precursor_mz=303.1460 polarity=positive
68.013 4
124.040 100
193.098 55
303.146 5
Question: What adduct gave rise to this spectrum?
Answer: [M+H]+
Question: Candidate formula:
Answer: C15H18N4O3
Question: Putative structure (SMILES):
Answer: CCc1ocnc1C(=O)N1CCCC1c1noc(C2CC2)n1
Question: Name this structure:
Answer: 5-cyclopropyl-3-[1-(5-ethyl-1,3-oxazole-4-carbonyl)pyrrolidin-2-yl]-1,2,4-oxadiazole
Question: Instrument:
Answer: Bruker timsTOF Pro 2
Question: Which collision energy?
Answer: 20/40/60 eV combined
Question: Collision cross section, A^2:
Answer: 167.6
